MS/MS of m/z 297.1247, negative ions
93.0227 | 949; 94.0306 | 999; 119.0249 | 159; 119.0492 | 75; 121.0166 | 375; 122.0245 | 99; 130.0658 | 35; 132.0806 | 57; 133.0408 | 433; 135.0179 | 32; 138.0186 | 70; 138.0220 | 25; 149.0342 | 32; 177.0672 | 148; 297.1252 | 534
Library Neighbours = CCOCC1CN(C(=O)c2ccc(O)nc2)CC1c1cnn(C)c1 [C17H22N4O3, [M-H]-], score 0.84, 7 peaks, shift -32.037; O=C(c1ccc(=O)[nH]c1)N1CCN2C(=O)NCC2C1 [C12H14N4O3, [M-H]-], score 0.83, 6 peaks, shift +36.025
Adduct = [M-H]-
Candidate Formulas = C17H18N2O3 (+0.8 ppm), C10H15FN8O2 (+6.0 ppm), C11H20F2N2O5 (-6.9 ppm); 34 CHNOPSFCl formulas within 10 ppm
Formula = C17H18N2O3
Name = 5-(2-methyl-5-phenylmorpholine-4-carbonyl)pyridin-2-ol
Smiles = CC1CN(C(=O)c2ccc(O)nc2)C(c2ccccc2)CO1
Instrument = Bruker timsTOF Pro 2
Collision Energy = 40 eV
Ccs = 176.1
